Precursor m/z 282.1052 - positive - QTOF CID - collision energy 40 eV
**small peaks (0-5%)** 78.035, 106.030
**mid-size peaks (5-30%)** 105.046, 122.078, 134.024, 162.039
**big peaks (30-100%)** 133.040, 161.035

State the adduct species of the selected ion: [M+H]+
Molecular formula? C13H13F2N3O2
Predicted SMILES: O=C(c1cc(-c2ccoc2)n[nH]1)N1CC(CC(F)F)C1
